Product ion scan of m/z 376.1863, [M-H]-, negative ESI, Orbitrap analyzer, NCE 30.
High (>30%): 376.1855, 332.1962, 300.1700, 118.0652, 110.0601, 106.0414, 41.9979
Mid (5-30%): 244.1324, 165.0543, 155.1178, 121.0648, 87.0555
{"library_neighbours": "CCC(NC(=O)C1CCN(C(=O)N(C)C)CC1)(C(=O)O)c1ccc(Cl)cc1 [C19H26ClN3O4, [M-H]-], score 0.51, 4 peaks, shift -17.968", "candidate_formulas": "C10H26F3N9OS (+0.7 ppm), C22H32ClNS (-2.2 ppm), C17H26F3N3O3 (+2.5 ppm), C22H29ClFNO (+3.7 ppm), C19H27N3O5 (-4.0 ppm); 29 CHNOPSFCl formulas within 5 ppm", "formula": "C19H27N3O5", "fragments": "118.0652 C8H8N-, 110.0601 C6H8NO-, 41.9979 CNO-", "diagnostic_ions": "41.9979 = cyanate", "smiles": "COc1cc(C(=O)O)ccc1CCNC(=O)C1CCN(C(=O)N(C)C)CC1"}
